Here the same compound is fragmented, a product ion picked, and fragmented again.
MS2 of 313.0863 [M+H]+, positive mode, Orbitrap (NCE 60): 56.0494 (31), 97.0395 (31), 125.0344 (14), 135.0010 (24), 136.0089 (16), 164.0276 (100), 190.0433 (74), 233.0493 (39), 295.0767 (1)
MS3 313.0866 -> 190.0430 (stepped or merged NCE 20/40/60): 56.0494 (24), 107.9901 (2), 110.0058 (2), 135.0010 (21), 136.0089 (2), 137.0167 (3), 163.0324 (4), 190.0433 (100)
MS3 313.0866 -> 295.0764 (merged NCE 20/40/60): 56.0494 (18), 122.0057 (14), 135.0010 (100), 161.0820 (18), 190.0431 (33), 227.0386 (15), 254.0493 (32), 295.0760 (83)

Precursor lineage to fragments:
C14H13N6OS+ -(C5H5N3O)-> C9H8N3S+
C14H13N6OS+ -(H2O)-> C14H11N6S+
Which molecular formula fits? C14H12N6OS. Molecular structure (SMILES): O=C(NC1CN(c2ncnc3ccsc23)C1)c1cnccn1.
